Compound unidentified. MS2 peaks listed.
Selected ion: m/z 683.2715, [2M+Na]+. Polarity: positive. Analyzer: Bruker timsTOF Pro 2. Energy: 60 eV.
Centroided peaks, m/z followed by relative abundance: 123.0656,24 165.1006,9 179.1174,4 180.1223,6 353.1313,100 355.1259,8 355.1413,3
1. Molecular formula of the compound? C15H23FN2O3S
2. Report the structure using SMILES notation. CCN(CC(=O)NC(C)(C)C)S(=O)(=O)Cc1cccc(F)c1
